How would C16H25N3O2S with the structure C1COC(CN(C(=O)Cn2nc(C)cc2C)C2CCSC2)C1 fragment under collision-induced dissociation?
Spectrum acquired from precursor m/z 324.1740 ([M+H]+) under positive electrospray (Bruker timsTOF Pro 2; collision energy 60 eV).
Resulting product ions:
# > 30 %
109.0765 [C6H9N2+] / 87.0264 [C4H7S+]
# 5–30 %
85.0106 [C4H5S+] / 68.0496 [C4H6N+] / 79.0543 / 82.0651 [C5H8N+] / 80.0497 [C5H6N+]
# ≤ 5 %
89.0226 / 77.0383 / 92.0501 [C6H6N+] / 84.0572
Collision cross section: 177.0
